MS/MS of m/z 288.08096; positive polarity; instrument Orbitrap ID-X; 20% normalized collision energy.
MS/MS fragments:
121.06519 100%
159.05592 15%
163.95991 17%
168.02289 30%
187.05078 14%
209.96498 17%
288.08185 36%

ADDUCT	[M+H]+
FORMULA	C14H13N3O2S
GROUPS	alcohol; benzene ring; pyrimidine
SMILES	c12c(C)nsc1ncn(Cc1ccc(CO)cc1)c2=O
